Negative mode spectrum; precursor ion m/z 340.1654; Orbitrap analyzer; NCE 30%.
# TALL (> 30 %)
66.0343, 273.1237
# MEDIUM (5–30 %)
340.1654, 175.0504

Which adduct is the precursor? [M-H]-. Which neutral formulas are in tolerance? C14H32ClN3S2 (+0.2 ppm), C12H20FN9O2 (+0.8 ppm), C19H26ClF2N (+1.4 ppm), C19H23N3O3 (-3.7 ppm); 22 CHNOPSFCl formulas within 5 ppm. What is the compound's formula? C19H23N3O3. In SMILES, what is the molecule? Cc1c(OCC(=O)N2CCN(c3ccccc3)CC2)c(=O)ccn1C.
